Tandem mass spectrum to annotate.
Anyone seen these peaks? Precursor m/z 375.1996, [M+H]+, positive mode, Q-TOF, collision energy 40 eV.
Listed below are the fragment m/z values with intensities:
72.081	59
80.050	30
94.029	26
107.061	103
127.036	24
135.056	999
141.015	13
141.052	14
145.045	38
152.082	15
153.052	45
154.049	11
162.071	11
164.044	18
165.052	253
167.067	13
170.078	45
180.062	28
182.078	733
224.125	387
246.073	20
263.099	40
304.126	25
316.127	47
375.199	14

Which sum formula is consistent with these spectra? C20H24F2N4O. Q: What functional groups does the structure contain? amide; tertiary amine; benzene ring; pyrrolidine; pyrimidine; aryl fluoride. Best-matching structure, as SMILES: n1c(C)ncc(C(=O)NC2CCN(C(C)C)C2c2ccc(F)c(F)c2)c1C.
